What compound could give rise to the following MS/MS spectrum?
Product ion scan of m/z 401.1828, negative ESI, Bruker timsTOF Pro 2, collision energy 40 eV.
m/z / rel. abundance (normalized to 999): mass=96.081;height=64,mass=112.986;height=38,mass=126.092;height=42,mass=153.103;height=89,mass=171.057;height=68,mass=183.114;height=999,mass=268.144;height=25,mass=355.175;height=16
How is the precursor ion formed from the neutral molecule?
[M+HCOO]-
Neutral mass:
356.1848
Ion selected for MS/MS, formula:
C20H25N4O5-
Determine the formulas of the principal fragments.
183.114 C9H15N2O2-; 171.057 C10H7N2O-; 153.103 C8H13N2O-; 126.092 C7H12NO-; 96.081 C6H10N-
How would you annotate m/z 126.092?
C7H12NO-
For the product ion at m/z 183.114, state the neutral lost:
C11H10N2O3
Give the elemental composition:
C19H24N4O3
Unsaturation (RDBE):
10
Predicted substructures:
amide; benzene ring; pyrrolidine; pyrazole
Which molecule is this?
(3aR,7aR)-N-methyl-2-[2-(1-methyl-1H-indazol-3-yl)acetyl]-octahydropyrano[3,4-c]pyrrole-7a-carboxamide
Identify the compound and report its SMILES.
CNC(=O)C12CCOCC1CN(C(=O)Cc1nn(C)c3ccccc13)C2
